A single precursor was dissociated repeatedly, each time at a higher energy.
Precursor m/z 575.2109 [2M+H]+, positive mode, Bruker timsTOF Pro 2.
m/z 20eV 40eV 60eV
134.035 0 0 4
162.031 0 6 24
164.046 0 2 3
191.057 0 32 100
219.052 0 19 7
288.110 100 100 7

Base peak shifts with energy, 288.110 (C13H14N5O3+) first, then 191.057 (C8H7N4O2+) at the top of the ramp.
Identify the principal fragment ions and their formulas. 288.110 C13H14N5O3+; 219.052 C9H7N4O3+; 191.057 C8H7N4O2+; 162.031 C7H4N3O2+
Molecular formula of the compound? C13H13N5O3
SMILES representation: O=C(c1ccc2n[nH]c(=O)n2c1)N1CC(=O)N(C2CC2)C1
